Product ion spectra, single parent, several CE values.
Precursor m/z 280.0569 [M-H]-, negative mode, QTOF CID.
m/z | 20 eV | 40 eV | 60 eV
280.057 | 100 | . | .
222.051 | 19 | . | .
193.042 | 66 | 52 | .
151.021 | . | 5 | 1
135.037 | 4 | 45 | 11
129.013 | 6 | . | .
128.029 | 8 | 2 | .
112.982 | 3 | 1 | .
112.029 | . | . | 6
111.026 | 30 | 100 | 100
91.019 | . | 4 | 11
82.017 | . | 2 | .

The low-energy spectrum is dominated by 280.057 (C12H11FN3O2S-), the high-energy spectrum by 111.026 (C6H4FO-).
Assign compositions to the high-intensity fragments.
222.051 C10H9FN3S-, 111.026 C6H4FO-, 91.019 C6H3O-
State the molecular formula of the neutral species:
C12H12FN3O2S
What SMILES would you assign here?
c1(F)ccc(OCC(=O)Nc2nnc(CC)s2)cc1
